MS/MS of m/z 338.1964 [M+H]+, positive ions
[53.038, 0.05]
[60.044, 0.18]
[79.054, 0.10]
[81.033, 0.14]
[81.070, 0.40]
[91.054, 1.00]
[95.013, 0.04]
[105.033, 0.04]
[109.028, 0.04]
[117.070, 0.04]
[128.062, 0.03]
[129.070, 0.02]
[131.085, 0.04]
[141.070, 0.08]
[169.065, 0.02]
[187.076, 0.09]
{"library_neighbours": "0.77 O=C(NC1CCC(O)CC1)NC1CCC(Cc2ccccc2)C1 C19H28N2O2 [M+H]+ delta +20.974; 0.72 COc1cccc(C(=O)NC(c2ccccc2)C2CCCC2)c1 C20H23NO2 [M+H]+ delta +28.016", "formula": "C18H27NO5", "fragments": "91.054 C7H7+; 81.070 C6H9+; 81.033 C5H5O+; 79.054 C6H7+; 60.044 C2H6NO+", "diagnostic_ions": "91.054 = benzyl/tropylium", "smiles": "CC(C)(O)CC(CO)NC(=O)CC(O)CC(=O)Cc1ccccc1", "instrument": "Orbitrap ID-X", "collision_energy": "60% (normalized)"}
